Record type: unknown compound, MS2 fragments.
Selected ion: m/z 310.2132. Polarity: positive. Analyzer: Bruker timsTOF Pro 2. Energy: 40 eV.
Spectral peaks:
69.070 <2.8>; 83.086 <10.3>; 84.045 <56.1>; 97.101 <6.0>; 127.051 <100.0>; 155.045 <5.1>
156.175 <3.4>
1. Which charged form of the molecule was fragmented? [M+H]+
2. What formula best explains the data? C16H27N3O3
3. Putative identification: 1-[2-(2,2-dipropylpyrrolidin-1-yl)-2-oxoethyl]-1,3-diazinane-2,4-dione
4. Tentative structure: CCCC1(CCC)CCCN1C(=O)CN1CCC(=O)NC1=O
